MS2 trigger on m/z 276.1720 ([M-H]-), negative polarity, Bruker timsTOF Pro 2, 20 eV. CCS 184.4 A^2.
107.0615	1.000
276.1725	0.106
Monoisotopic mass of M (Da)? 277.1790. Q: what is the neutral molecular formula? C15H23N3O2. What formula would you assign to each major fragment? 107.0615 C6H7N2-. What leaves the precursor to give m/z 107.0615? C9H15NO2. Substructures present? urea; pyridine. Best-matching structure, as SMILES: Cc1cc(NC(=O)NC2CC(C)(C)OC2(C)C)ccn1.
